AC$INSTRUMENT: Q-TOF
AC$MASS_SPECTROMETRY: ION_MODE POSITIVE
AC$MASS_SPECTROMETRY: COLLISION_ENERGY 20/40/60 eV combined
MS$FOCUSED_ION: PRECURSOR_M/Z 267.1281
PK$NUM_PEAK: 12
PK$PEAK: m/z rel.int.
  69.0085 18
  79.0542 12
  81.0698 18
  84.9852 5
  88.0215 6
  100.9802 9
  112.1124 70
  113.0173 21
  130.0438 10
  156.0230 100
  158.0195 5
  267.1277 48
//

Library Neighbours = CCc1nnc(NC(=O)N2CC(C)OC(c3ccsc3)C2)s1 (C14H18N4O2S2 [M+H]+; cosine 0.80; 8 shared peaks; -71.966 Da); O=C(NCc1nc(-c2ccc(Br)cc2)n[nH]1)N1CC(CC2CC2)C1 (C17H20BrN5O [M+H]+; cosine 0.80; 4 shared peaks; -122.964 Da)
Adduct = [M+H-H2O]+
Formula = C12H20N4O2S
Name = 3-(5-ethyl-1,3,4-thiadiazol-2-yl)-1-[(1-hydroxycyclopentyl)methyl]-1-methylurea
Smiles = CCc1nnc(NC(=O)N(C)CC2(O)CCCC2)s1
